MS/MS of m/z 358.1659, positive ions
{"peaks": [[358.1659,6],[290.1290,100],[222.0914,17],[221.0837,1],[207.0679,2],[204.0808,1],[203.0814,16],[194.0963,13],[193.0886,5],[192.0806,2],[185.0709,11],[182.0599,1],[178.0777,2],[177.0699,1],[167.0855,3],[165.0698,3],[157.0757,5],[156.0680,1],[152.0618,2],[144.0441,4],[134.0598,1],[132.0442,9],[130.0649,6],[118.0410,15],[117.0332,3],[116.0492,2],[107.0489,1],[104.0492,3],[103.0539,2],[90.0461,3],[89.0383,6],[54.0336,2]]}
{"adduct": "[M+H]+", "neutral_mass": "357.1590", "candidate_formulas": "C21H19N5O (-0.9 ppm), C16H19F4N5 (+2.7 ppm), C18H25F2NO2S (+3.4 ppm); 27 CHNOPSFCl formulas within 5 ppm", "formula": "C21H19N5O", "groups": "amide, benzene ring, imidazole", "smiles": "O=C(Nc1ccc(Cn2ccnc2)cc1)c1cccc(Cn2ccnc2)c1", "instrument": "Orbitrap ID-X", "collision_energy": "merged NCE 15/20/60"}
